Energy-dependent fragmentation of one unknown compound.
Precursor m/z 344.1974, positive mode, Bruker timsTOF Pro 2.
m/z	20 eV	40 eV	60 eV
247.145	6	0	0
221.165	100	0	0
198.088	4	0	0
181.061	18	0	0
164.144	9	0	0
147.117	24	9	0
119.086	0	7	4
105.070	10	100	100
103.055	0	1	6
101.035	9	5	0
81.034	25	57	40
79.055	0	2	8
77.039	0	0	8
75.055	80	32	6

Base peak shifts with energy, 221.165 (C13H21N2O+) first, then 105.070 (C8H9+) at the top of the ramp.
{"adduct": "[M+H]+", "formula": "C19H25N3O3", "smiles": "c1ccoc1CNC(=O)NCC(=O)NC(C)(C)Cc1ccccc1C"}
